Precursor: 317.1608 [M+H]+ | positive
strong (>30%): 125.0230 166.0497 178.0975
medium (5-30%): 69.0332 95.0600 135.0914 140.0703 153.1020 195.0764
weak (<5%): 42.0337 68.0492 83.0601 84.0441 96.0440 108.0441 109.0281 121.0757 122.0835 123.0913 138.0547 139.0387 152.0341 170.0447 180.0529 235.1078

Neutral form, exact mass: 316.1535
Possible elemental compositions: C16H20N4O3 (-0.1 ppm), C12H24F3N2O2P (+2.4 ppm), C10H21N8O2P (+3.2 ppm), C11H20F4N4O2 (+4.1 ppm); 19 CHNOPSFCl formulas within 5 ppm
Suggest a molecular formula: C16H20N4O3
Fragment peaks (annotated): 195.0764 C9H11N2O3+, 178.0975 C9H12N3O+, 166.0497 C8H8NO3+, 153.1020 C8H13N2O+, 140.0703 C7H10NO2+, 135.0914 C8H11N2+, 95.0600 C5H7N2+, 69.0332 C4H5O+
Give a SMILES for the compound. COc1cc(=O)n(C)cc1C(=O)N1CC(Cn2cc(C)cn2)C1
Instrument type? Orbitrap ID-X
Collision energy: 60% (normalized)
